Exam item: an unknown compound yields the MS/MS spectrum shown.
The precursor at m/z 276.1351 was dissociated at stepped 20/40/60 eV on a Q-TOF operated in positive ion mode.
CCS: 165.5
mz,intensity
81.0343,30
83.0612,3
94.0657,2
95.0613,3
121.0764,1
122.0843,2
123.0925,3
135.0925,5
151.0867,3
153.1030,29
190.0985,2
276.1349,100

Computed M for [M+H]+: 276.1351 - 1.0073 = 275.1278
Within 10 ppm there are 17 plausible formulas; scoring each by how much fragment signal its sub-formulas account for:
C14H17N3O3 +3.0 ppm, 100%
C9H18ClN7O +6.1 ppm, 100%
C8H18N7O2P +6.8 ppm, 100%
Tie-break: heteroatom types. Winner C14H17N3O3 (+3.0 ppm, RDBE 8); runner-up C9H18ClN7O needs more element kinds.
Fragments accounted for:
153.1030 C8H13N2O+, loss of C6H5NO2
135.0925 C8H11N2+, loss of C6H7NO3
95.0613 C5H7N2+, loss of C9H11NO3
83.0612 C4H7N2+, loss of C10H11NO3
81.0343 C5H5O+, loss of C9H13N3O2
Parts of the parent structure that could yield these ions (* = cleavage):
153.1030 *C1CCOC1c1ccnn1C
95.0613 *C(*)c1ccnn1C
83.0612 *c1ccnn1C
81.0343 *Cc1ccco1
These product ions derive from Cn1nccc1C1OCCC1C(=O)NCc1ccco1, molecular formula C14H17N3O3.
